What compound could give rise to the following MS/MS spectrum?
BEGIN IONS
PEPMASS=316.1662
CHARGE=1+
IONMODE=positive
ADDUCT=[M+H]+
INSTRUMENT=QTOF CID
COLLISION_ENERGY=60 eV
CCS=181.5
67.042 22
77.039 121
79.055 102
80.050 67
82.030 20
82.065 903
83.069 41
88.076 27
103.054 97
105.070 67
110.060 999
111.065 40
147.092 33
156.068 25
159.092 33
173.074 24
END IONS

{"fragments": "147.092 C9H11N2+; 110.060 C6H8NO+; 105.070 C8H9+; 103.054 C8H7+; 82.065 C5H8N+; 80.050 C5H6N+; 79.055 C6H7+; 77.039 C6H5+", "diagnostic_ions": "77.039 = phenyl", "formula": "C17H21N3O3", "smiles": "CCc1ccc(-c2noc(C3CC(=O)N(CCOC)C3)n2)cc1"}
